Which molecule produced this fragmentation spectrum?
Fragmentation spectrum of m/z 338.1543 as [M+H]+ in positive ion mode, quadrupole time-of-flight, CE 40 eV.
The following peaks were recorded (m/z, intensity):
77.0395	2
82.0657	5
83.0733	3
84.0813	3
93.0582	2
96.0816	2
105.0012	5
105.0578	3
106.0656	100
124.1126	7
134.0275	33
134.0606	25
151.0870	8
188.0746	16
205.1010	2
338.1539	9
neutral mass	337.1460
fragments	188.0746 C8H14NO2S+, 151.0870 C8H11N2O+, 134.0606 C8H8NO+, 134.0275 C4H8NO2S+, 106.0656 C7H8N+
diagnostic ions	84.0813 = tetrahydropyridinium (piperidine type)
formula	C16H23N3O3S
rdbe	7
groups	amide; sulfonamide; pyridine; piperidine
smiles	O=C(CCc1ccncc1)NC1CCN(S(=O)(=O)C2CC2)CC1
